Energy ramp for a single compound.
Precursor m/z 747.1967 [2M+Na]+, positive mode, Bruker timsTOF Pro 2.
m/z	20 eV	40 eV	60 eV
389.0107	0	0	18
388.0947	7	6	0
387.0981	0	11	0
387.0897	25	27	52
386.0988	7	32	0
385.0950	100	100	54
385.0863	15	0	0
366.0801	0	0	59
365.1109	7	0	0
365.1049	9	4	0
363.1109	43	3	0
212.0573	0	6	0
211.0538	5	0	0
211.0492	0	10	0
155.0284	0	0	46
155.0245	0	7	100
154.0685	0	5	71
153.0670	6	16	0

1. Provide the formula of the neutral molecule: C18H19ClN2O4
2. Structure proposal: C(CC)(NC(=O)c1cc(C2CC2)on1)(C(=O)OC)c1ccc(Cl)cc1
3. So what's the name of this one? methyl 2-(4-chlorophenyl)-2-[(5-cyclopropyl-1,2-oxazol-3-yl)formamido]butanoate
